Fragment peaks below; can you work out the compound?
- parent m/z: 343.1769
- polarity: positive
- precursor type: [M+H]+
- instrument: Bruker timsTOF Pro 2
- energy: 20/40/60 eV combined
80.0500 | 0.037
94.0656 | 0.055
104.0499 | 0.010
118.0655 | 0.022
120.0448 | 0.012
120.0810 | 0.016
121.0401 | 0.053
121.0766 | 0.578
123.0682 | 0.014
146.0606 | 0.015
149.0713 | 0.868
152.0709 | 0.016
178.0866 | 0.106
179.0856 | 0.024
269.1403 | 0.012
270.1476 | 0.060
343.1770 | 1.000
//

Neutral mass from [M+H]+: 343.1769 - 1.0073 = 342.1696 Da.
At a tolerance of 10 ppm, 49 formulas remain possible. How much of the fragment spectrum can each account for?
C11H22N10OS -0.7 ppm, 95%
C18H22N4O3 +1.3 ppm, 100%
C13H23ClN8O +3.8 ppm, 96%
C12H23N8O2P +4.3 ppm, 100%
C11H19FN10O2 +5.8 ppm, 100%
Fragment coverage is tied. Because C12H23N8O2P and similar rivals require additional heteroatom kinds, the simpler C18H22N4O3 is chosen (+1.3 ppm; RDBE 10).
Fragments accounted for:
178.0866 C10H12NO2+, loss of C8H11N3O
149.0713 C8H9N2O+, loss of C10H14N2O2
121.0766 C7H9N2+, loss of C11H14N2O3
121.0401 C6H5N2O+, loss of C12H18N2O2
80.0500 C5H6N+, loss of C13H17N3O3
Pieces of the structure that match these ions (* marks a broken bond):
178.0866 *C(C)(CC(=O)OC)c1ccncc1
149.0713 *C(=O)c1cnn2c1CCCC2
121.0766 *c1cnn2c1CCCC2
80.0500 *c1ccncc1
What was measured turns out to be COC(=O)CC(C)(NC(=O)c1cnn2c1CCCC2)c1ccncc1, i.e. C18H22N4O3.
A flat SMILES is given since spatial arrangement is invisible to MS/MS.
